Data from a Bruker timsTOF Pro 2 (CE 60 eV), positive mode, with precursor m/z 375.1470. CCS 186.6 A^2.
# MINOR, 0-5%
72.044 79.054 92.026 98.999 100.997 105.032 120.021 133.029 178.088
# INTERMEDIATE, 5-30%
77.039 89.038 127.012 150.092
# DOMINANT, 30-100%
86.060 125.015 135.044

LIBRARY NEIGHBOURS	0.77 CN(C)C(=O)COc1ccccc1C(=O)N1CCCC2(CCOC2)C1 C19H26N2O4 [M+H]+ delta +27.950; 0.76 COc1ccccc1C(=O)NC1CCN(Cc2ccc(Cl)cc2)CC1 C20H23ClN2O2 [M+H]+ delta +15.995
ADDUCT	[M+H]+
CANDIDATE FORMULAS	C20H23ClN2O3 (0.0 ppm), C19H23N2O4P (+0.5 ppm), C12H28FN4O2PS2 (+5.9 ppm), C13H28ClN2O6P (+6.3 ppm); 105 CHNOPSFCl formulas within 10 ppm
FORMULA	C20H23ClN2O3
FRAGMENTS	150.092 C9H12NO+; 135.044 C8H7O2+; 125.015 C7H6Cl+; 89.038 C7H5+; 86.060 C4H8NO+; 79.054 C6H7+; 77.039 C6H5+; 72.044 C3H6NO+
DIAGNOSTIC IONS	125.015 = chlorobenzyl; 105.032 = benzoyl; 77.039 = phenyl
GROUPS	amide; benzene ring; aryl chloride
SMILES	CCN(Cc1ccccc1Cl)C(=O)c1ccccc1OCC(=O)N(C)C
